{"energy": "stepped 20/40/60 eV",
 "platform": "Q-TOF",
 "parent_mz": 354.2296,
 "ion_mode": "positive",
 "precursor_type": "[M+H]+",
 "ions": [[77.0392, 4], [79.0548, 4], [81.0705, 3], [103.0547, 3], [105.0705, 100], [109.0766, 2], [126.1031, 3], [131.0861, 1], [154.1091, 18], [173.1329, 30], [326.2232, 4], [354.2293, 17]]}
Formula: C20H27N5O
Fragments: 173.1329 C13H17+; 154.1091 C6H12N5+; 105.0705 C8H9+; 103.0547 C8H7+; 79.0548 C6H7+; 77.0392 C6H5+
Smiles: Cc1ccccc1C(C(=O)N1CCC(c2nn[nH]n2)CC1)C1CCCC1
